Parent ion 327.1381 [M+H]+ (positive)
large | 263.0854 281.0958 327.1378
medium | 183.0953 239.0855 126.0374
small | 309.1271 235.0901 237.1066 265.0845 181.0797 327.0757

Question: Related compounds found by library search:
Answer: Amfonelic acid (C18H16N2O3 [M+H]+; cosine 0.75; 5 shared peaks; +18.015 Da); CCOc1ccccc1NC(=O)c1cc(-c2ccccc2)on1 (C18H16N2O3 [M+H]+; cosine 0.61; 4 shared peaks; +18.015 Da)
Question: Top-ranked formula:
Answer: C15H22N2O4S
Question: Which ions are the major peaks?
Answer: 281.0958 C13H17N2O3S+, 263.0854 C13H15N2O2S+, 239.0855 C11H15N2O2S+, 183.0953 C9H15N2S+, 126.0374 C6H8NS+
Question: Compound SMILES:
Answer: CCOC(=O)CC(O)C(=O)N1CCC(c2nc(C)cs2)CC1
Question: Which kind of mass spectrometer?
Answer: Bruker timsTOF Pro 2
Question: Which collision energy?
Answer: 20 eV
Question: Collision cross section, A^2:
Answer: 171.9
